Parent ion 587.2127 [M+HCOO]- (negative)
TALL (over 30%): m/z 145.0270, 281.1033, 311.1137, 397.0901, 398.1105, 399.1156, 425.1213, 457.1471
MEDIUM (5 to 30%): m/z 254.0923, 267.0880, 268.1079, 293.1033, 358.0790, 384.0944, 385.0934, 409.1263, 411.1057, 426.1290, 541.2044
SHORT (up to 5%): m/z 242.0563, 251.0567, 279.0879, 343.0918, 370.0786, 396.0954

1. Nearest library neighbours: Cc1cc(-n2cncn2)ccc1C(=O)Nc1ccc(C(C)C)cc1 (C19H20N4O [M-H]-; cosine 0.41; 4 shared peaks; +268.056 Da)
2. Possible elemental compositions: C28H29F3N4O4 (+0.8 ppm), C26H34F4N4S2 (-3.0 ppm), C29H36FN2O3PS (-4.3 ppm), C22H37ClF6N2O2S (-4.3 ppm); 235 CHNOPSFCl formulas within 5 ppm
3. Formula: C28H29F3N4O4
4. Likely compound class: Organoheterocyclic compounds > Pyridines and derivatives > Bipyridines and oligopyridines
5. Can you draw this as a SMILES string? Cc1ncc(NC(=O)c2cccc(C(F)(F)F)c2)cc1-c1cnc(OC2CCOCC2)c(N2CCOCC2)c1
6. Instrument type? Orbitrap ID-X
7. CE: NCE 60
